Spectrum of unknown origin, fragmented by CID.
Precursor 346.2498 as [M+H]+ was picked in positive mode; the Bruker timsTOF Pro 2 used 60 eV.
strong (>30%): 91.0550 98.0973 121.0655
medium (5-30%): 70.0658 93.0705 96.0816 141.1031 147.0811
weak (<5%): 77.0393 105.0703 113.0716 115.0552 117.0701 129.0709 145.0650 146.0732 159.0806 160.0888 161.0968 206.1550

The [M+H]+ assignment implies a neutral mass of 346.2498 - 1.0073 = 345.2425 Da.
14 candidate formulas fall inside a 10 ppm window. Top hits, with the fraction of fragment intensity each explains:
C13H31N9S +0.6 ppm, 91%
C20H31N3O2 +2.6 ppm, 100%
C13H28FN9O +7.1 ppm, 94%
C15H29F2N7 -7.9 ppm, 96%
C18H30F3N3 +9.7 ppm, 80%
Assigned: C20H31N3O2; ppm error +2.6; rings + double bonds 7.
Key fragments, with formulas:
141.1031 C7H13N2O+, loss of C13H19NO
121.0655 C8H9O+, loss of C12H23N3O
98.0973 C6H12N+, loss of C14H20N2O2
93.0705 C7H9+, loss of C13H23N3O2
91.0550 C7H7+, loss of C13H25N3O2; benzyl/tropylium
Verdict: 4-[(2-methoxyphenyl)methyl]-N-(1-methylpiperidin-4-yl)piperidine-1-carboxamide, formula C20H31N3O2, SMILES C1(NC(=O)N2CCC(Cc3ccccc3OC)CC2)CCN(C)CC1.
Caveat: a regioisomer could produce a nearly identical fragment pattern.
